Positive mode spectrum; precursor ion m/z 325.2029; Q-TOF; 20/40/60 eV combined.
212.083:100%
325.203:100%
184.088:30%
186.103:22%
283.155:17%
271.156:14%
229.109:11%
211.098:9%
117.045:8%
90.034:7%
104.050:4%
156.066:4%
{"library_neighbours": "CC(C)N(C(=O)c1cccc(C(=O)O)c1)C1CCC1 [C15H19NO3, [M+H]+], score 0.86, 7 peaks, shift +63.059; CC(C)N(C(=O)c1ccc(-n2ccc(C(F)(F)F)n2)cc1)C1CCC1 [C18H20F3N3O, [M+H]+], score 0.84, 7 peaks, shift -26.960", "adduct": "[M+H]+", "formula": "C19H24N4O", "precursor_ion": "C19H25N4O+", "fragments": "212.083 C12H10N3O+; 186.103 C11H12N3+; 184.088 C11H10N3+", "smiles": "CC(C)N(C(=O)c1ccc(-c2nc(C3CC3)n[nH]2)cc1)C1CCC1"}
